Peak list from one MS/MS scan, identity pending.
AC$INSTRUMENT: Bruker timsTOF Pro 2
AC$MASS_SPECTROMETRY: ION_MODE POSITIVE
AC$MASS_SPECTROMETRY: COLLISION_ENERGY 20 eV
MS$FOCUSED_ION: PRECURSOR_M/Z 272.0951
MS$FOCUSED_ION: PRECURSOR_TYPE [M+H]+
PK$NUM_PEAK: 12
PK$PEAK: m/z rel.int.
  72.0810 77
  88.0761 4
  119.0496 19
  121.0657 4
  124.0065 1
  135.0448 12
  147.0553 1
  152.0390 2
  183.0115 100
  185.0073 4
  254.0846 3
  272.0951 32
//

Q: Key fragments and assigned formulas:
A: 183.0115 C8H7O3S+; 121.0657 C8H9O+; 119.0496 C8H7O+; 88.0761 C4H10NO+; 72.0810 C4H10N+
Q: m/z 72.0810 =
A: C4H10N+
Q: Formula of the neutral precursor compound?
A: C12H17NO4S
Q: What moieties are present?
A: alcohol; sulfonamide; benzene ring
Q: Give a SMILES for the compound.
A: CCN(CCO)S(=O)(=O)c1ccc2c(c1)CCO2
Q: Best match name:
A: N-ethyl-N-(2-hydroxyethyl)-2,3-dihydro-1-benzofuran-5-sulfonamide
